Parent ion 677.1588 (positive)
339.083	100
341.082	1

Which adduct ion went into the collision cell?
[2M+H]+
MONOISOTOPIC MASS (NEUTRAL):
338.0759
Top-ranked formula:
C15H18N2O3S2
Instrument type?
Bruker timsTOF Pro 2
Energy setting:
20 eV
CCS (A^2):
247.6
